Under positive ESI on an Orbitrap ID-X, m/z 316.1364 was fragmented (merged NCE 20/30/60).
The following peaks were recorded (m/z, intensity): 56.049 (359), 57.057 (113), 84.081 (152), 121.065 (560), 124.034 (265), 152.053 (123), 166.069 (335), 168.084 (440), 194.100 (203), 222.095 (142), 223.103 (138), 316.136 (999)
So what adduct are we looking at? [M+H]+. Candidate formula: C18H21NO2S. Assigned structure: CC(Oc1ccccc1)C(=O)N1CCC(c2ccsc2)CC1.
